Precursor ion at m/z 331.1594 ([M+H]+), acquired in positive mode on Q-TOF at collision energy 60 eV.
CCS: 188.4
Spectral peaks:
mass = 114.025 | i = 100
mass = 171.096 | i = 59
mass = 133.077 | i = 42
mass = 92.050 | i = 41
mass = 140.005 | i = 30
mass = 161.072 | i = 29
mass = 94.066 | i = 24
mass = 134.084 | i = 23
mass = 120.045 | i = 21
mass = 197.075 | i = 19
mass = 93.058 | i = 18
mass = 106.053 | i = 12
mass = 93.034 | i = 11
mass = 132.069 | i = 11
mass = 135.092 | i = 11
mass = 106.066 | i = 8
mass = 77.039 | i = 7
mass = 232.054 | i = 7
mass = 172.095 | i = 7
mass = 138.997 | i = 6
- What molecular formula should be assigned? C17H22N4OS
- Rings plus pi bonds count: 9
- What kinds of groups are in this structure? amide; thiazole; pyrimidine
- Canonical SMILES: Cc1ncc(C(=O)Nc2nc(CC(C)(C)C)cs2)c(C2CC2)n1
